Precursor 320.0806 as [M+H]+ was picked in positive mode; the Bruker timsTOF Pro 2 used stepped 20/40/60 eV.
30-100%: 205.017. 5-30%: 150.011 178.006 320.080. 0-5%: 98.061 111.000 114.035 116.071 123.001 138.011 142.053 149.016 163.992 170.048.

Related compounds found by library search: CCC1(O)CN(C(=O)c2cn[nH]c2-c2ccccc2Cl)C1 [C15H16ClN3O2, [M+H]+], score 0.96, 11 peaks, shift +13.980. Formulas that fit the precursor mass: C12H21Cl2F2NS (-2.1 ppm), C15H14ClN3O3 (+3.0 ppm), C14H11F2N5S (+9.4 ppm), C20H14ClNO (-9.6 ppm); 68 CHNOPSFCl formulas within 10 ppm. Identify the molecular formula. C15H14ClN3O3. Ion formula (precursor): C15H15ClN3O3+. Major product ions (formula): 205.017 C10H6ClN2O+, 111.000 C6H4Cl+. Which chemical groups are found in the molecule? carboxylic acid, amide, benzene ring, pyrrolidine, pyrazole, aryl chloride. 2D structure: O=C(O)C1CCN(C(=O)c2c[nH]nc2-c2ccccc2Cl)C1.
